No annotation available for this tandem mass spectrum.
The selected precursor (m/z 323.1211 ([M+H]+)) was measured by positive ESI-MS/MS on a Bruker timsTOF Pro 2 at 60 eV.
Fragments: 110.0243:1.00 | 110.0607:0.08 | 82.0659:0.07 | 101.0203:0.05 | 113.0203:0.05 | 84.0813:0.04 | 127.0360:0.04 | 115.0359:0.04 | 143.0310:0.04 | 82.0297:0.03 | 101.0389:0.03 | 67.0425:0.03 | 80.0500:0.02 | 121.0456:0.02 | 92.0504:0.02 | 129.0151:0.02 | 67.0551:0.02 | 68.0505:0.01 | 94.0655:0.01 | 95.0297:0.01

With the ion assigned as [M+H]+, the free molecule has mass 323.1211 - 1.0073 = 322.1138.
Formula: C16H16F2N2O3, +2.9 ppm, RDBE 9 (one of 61 candidates at 10 ppm).
Explained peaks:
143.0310 C7H5F2O+, loss of C9H12N2O2
127.0360 C7H5F2+, loss of C9H12N2O3
115.0359 C6H5F2+, loss of C10H12N2O3
113.0203 C6H3F2+, loss of C10H14N2O3
101.0203 C5H3F2+, loss of C11H14N2O3
84.0813 C5H10N+, loss of C11H7F2NO3; tetrahydropyridinium (piperidine type)
82.0659 C5H8N+, loss of C11H9F2NO3
Proposed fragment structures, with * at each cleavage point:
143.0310 *C(*)Oc1ccc(F)cc1F
115.0359 *c1ccc(F)cc1F
113.0203 *c1ccc(F)cc1F
84.0813 *C1CCN(*)CC1
Here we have 4-(2,4-difluorophenoxy)-1-(5-methyl-1,2-oxazole-3-carbonyl)piperidine, C16H16F2N2O3, whose SMILES is Cc1cc(C(=O)N2CCC(Oc3ccc(F)cc3F)CC2)no1.
